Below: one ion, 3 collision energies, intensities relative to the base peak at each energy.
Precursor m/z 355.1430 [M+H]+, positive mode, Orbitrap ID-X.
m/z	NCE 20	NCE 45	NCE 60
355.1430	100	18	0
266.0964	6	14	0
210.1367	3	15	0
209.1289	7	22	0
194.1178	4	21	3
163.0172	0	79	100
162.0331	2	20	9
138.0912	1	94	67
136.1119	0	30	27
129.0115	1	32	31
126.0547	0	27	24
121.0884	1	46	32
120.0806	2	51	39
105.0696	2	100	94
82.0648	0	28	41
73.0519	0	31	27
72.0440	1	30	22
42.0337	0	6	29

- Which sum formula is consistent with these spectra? C15H22N4O4S
- Identify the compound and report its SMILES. CN1CC2(CC3CCC(C2)N3S(=O)(=O)c2cn(C)cn2)OCC1=O
